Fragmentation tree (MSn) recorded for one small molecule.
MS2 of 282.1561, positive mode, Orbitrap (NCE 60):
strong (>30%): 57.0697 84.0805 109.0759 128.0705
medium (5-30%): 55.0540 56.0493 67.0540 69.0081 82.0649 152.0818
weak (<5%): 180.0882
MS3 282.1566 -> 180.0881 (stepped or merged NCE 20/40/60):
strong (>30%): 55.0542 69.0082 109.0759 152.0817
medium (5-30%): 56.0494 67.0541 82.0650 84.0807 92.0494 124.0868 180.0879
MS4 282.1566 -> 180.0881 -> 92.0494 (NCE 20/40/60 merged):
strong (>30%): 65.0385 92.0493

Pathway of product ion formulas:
C12H20N5O3+ -(C5H10O2)-> C7H10N5O+ -(CH4N4O)-> C6H6N+
Adduct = [M+H]+
Formula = C12H19N5O3
Smiles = CC(C)(C)n1nnc(C(=O)N2CCCCC2C(=O)O)n1
